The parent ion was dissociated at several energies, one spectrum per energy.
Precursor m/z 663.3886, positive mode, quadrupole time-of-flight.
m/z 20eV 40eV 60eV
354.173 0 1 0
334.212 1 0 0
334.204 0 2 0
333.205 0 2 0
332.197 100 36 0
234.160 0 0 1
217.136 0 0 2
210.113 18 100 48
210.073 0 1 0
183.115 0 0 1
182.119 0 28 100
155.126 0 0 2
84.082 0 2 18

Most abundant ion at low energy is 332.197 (C18H26N3O3+); at high energy it is 182.119 (C10H16NO2+).
1. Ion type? [2M+H]+
2. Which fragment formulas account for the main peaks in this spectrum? 332.197 C18H26N3O3+, 210.113 C11H16NO3+, 182.119 C10H16NO2+, 84.082 C5H10N+
3. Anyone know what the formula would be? C18H25N3O3
4. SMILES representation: CN(Cc1ccncc1)C(=O)C1CCCCN1C(=O)C1CCCO1
5. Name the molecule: N-methyl-1-(oxolane-2-carbonyl)-N-[(pyridin-4-yl)methyl]piperidine-2-carboxamide
